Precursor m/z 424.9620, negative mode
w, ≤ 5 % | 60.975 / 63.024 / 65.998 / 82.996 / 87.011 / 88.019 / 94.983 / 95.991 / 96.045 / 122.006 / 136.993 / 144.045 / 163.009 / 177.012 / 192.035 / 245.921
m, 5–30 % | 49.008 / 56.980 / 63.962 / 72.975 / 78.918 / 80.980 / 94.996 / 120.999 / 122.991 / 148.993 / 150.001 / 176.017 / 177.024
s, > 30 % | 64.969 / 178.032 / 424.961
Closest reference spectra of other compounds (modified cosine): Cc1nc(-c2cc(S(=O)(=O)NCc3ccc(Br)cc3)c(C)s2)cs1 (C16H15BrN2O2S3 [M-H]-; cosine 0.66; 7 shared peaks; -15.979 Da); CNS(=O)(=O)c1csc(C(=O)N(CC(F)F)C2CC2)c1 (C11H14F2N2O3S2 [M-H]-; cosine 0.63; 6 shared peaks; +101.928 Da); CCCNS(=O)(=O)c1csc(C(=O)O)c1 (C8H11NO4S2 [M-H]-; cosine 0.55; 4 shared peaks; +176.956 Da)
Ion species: [M-H]-
Mass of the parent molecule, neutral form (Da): 425.9707
Formula: C16H15BrN2O3S2
Label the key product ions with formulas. 178.032 C9H8NOS-; 177.024 C9H7NOS-; 176.017 C9H6NOS-; 150.001 C7H4NOS-; 120.999 C6H3NS-; 78.918 Br-; 64.969 HO2S-; 63.962 O2S-
Which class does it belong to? Benzene and substituted derivatives / Halobenzenes
Groups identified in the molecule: sulfonamide; benzene ring; thiophene; aryl bromide
2D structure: CCc1cc(-c2csc(S(=O)(=O)NCc3ccc(Br)cc3)c2)on1
MS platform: Orbitrap ID-X, MSn scans merged into one pseudo-MS2
Collision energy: merged NCE 20/30/40/45/60
